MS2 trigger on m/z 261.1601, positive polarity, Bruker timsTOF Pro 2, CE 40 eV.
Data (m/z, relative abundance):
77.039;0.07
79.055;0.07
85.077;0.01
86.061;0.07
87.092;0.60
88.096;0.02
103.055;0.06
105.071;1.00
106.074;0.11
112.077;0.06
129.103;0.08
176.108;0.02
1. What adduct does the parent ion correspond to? [M+H]+
2. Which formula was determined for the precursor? C15H21N2O2+
3. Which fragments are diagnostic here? 77.039 = phenyl
4. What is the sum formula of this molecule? C15H20N2O2
5. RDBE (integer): 7
6. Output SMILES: CC(=O)N1CCN(C(=O)Cc2ccc(C)cc2)CC1
